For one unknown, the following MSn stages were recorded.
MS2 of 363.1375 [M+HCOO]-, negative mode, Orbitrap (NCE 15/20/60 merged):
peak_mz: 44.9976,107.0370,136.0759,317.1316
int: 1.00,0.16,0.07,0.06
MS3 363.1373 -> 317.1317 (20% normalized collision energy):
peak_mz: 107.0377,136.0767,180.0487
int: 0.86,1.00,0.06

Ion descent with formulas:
C18H23N2O4S- -(CH2O2)-> C17H21N2O2S-
Formula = C17H22N2O2S
Smiles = CCOc1ccc(NC(=O)NCC(C)(C)c2ccsc2)cc1
